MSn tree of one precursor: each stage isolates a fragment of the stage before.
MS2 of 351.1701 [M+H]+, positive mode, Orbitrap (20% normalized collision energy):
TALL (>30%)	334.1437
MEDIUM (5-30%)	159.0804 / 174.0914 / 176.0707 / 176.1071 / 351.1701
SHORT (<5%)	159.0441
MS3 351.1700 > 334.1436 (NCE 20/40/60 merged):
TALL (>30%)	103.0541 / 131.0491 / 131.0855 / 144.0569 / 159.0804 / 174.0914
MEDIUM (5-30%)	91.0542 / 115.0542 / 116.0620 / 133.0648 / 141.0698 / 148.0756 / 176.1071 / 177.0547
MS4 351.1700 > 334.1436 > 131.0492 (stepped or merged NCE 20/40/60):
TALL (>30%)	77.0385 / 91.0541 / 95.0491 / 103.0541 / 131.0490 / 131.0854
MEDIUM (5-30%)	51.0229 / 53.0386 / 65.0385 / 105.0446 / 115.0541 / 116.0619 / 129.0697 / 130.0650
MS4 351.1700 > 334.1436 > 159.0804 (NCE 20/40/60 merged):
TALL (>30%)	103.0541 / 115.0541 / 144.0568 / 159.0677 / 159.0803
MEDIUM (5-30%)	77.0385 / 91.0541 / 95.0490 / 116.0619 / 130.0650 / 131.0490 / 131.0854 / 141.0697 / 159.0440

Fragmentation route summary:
C21H23N2O3+ -(H3N)-> C21H20NO3+ -(C12H13NO2)-> C9H7O+
C21H23N2O3+ -(H3N)-> C21H20NO3+ -(C10H9NO2)-> C11H11O+
Formula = C21H22N2O3
Smiles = C1c2ccc(O)cc2C2(CC2)CN1C(=O)CCc1ccccc1C(N)=O
